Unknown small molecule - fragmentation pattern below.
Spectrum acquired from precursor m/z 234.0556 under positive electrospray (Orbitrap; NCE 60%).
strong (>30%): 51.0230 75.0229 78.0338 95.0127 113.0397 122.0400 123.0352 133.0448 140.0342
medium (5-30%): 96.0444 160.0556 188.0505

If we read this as [M+H]+, the neutral should be 234.0556 - 1.0073 = 233.0483 Da.
Candidates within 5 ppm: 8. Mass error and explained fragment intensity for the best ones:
C10H10F3NS -1.2 ppm, 64%
C7H9ClFN5O +1.5 ppm, 55%
C12H8FNO3 -2.1 ppm, 91%
C6H9FN5O2P +2.3 ppm, 78%
C15H7NO2 +2.8 ppm, 32%
Result: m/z 140.0342 explained (C6H6NO3+, C12H8FNO3); not explained (C6H9FN5O2P).
C12H8FNO3 is favoured by the fragmentation data (-2.1 ppm; RDBE 9).
Fragment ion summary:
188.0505 C11H7FNO+, loss of formic acid (or H2O + CO) (CH2O2)
160.0556 C10H7FN+, loss of C2H2O3
140.0342 C6H6NO3+, loss of C6H3F
78.0338 C5H4N+, loss of C7H5FO3
75.0229 C6H3+, loss of C6H6FNO3
Assigned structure O=c1ccc(C(=O)O)cn1-c1ccc(F)cc1; molecular formula C12H8FNO3.
